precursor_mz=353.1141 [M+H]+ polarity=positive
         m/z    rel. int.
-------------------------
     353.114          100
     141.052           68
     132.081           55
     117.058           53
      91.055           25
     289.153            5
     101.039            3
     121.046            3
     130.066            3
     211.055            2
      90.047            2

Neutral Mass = 352.1057
Candidate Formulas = C15H12F4N6 (+2.5 ppm), C17H18F2N2O2S (+3.2 ppm), C14H22F2N2O2S2 (-6.4 ppm); 104 CHNOPSFCl formulas within 10 ppm
Formula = C17H18F2N2O2S
Diagnostic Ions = 91.055 = benzyl/tropylium
Smiles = O=S(=O)(Cc1ccc(C(F)F)cc1)NCC1(c2ccccn2)CC1
Instrument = Bruker timsTOF Pro 2
Collision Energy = 20/40/60 eV combined
Ccs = 175.1
